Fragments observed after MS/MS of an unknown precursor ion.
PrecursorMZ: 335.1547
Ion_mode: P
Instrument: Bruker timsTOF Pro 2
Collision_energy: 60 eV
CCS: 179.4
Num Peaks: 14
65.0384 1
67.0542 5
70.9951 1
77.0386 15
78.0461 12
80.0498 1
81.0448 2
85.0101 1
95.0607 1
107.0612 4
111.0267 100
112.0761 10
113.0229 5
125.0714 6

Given [M+H]+, one obtains M = 335.1547 - 1.0073 = 334.1474 Da.
Formula: C16H22N4O2S, +3.2 ppm, RDBE 8 (one of 52 candidates at 10 ppm).
Assign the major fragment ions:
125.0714 C6H9N2O+, loss of C10H14N2OS
112.0761 C6H10NO+, loss of C10H13N3OS
111.0267 C6H7S+, loss of C10H16N4O2
107.0612 C6H7N2+, loss of C10H16N2O2S
67.0542 C5H7+, loss of C11H16N4O2S
Here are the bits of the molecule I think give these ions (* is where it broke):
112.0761 *CC1CN(C*)CCO1
111.0267 *Cc1ccc(C)s1
107.0612 *CC(*)Cn1cccn1
Everything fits N-[(5-methylthiophen-2-yl)methyl]-2-{2-[(1H-pyrazol-1-yl)methyl]morpholin-4-yl}acetamide, C16H22N4O2S, SMILES Cc1ccc(CNC(=O)CN2CCOC(Cn3cccn3)C2)s1.
